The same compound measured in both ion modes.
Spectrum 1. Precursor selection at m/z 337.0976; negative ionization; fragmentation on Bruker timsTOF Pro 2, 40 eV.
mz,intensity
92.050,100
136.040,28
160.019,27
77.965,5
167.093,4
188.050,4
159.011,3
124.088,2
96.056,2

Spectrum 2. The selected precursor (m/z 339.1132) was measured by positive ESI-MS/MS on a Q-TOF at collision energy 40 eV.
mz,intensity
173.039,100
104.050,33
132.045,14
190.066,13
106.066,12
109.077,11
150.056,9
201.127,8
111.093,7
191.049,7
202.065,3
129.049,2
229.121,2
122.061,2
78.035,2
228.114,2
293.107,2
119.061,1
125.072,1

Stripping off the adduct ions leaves 338.1049 from 337.0976 as [M-H]-, 338.1059 from 339.1132 as [M+H]+.
Q: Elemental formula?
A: C14H18N4O4S
Q: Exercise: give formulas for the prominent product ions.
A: from the [M+H]+ precursor, 150.056 C8H8NO2+; 132.045 C8H6NO+; 109.077 C6H9N2+; 106.066 C7H8N+; 104.050 C7H6N+
Q: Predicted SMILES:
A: CCn1cc(S(=O)(=O)NCCc2cccc(C(=O)O)n2)nc1C
Q: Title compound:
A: 6-[2-(1-ethyl-2-methyl-1H-imidazole-4-sulfonamido)ethyl]pyridine-2-carboxylic acid
